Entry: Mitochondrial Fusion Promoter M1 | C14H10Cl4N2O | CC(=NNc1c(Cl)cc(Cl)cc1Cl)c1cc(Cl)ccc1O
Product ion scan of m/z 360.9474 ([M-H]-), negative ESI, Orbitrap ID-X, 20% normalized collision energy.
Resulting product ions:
+++ (>30%) at m/z 151.9905 [C7H3ClNO-], 324.9695 [C14H8Cl3N2O-], 360.9457 [C14H9Cl4N2O-].
++ (5-30%) at m/z 193.9334 [C6H3Cl3N-], 288.9926 [C14H7Cl2N2O-].
